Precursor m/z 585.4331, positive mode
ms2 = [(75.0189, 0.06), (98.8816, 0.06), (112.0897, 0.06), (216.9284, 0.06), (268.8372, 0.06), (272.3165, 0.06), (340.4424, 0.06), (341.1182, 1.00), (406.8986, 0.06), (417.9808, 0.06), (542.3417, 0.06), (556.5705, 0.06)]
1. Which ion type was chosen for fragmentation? [2M+Na]+
2. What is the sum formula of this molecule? C14H27N5O
3. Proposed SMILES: CC(C(=O)NC(C)C(C)(C)C)n1nnnc1C(C)(C)C
4. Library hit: 2-(5-tert-butyl-1H-1,2,3,4-tetrazol-1-yl)-N-(3,3-dimethylbutan-2-yl)propanamide
5. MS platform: Bruker timsTOF Pro 2
6. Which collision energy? 40 eV
7. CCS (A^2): 242.5
